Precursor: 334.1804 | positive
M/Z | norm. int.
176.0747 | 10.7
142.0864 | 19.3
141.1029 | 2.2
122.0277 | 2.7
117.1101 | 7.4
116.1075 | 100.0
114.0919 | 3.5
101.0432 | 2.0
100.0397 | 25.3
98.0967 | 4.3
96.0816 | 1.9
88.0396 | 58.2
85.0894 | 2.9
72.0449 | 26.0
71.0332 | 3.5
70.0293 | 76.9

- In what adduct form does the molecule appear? [M+H]+
- Enter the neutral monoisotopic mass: 333.1722
- What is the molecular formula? C14H27N3O4S
- Report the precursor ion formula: C14H28N3O4S+
- Annotation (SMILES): CCC1COCCN1C(=O)NCC1CCN(S(C)(=O)=O)CC1
- Instrument: Bruker timsTOF Pro 2
- Collision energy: 40 eV
- Collision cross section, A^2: 254.2
